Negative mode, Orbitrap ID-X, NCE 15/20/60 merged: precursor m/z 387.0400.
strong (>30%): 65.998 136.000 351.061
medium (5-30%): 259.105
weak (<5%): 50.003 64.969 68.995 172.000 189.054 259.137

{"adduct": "[M+Cl]-", "formula": "C13H15F3N2O4S", "groups": "sulfonamide; furan; trifluoromethyl", "smiles": "CC(C)CCNS(=O)(=O)c1ccc(-c2cc(C(F)(F)F)on2)o1", "name": "N-(3-METHYLBUTYL)-5-[5-(TRIFLUOROMETHYL)-1,2-OXAZOL-3-YL]FURAN-2-SULFONAMIDE"}
